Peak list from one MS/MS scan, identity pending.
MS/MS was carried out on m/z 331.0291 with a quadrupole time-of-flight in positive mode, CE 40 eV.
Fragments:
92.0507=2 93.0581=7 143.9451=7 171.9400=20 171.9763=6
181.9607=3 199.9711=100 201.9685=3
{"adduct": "[M+H]+", "formula": "C12H15BrN2O4", "groups": "carboxylic acid, amide, morpholine, aryl bromide", "smiles": "O1CCN(C(=O)c2cc(Br)cn2CC)C(C(=O)O)C1"}
